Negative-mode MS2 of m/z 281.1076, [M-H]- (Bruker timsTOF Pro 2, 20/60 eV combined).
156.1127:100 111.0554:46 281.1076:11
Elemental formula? C12H18N4O2S. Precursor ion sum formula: C12H17N4O2S-. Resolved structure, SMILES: CN(C)C(=O)N1CCN(C(=O)Nc2ccsc2)CC1.
